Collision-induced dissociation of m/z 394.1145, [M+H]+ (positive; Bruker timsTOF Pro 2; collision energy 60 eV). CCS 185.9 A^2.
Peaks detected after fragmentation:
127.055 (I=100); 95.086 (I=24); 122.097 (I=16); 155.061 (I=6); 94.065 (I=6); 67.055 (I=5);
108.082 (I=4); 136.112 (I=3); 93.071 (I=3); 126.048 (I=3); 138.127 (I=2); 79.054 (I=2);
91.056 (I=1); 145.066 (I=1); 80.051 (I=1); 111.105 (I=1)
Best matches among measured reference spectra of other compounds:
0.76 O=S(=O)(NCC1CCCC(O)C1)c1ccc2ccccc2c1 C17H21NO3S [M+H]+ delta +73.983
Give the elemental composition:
C19H23NO4S2
Composition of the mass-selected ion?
C19H24NO4S2+
SMILES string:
O=S(=O)(c1ccc2ccccc2c1)N1CCS(=O)(=O)C2(CCCCC2)C1
